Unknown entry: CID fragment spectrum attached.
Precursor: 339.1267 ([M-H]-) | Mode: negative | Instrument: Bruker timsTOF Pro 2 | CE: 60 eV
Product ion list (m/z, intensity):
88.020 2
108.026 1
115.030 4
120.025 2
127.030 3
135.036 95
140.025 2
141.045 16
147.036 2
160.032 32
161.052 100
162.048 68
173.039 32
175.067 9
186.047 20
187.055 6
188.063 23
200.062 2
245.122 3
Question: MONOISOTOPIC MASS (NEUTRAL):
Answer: 340.1336
Question: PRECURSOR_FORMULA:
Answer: C18H16FN4O2-
Question: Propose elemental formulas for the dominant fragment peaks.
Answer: 188.063 C10H7FN3-; 186.047 C10H5FN3-; 162.048 C8H5FN3-; 161.052 C9H6FN2-; 160.032 C8H3FN3-
Question: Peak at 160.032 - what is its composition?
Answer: C8H3FN3-
Question: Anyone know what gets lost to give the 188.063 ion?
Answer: C8H9NO2
Question: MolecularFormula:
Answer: C18H17FN4O2
Question: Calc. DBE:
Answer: 12
Question: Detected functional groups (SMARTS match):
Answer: amide, aniline nitrogen, benzene ring, piperidine, furan, pyrimidine, aryl fluoride
Question: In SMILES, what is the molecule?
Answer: O=C(c1ccco1)N1CCC(Nc2ncnc3ccc(F)cc23)CC1
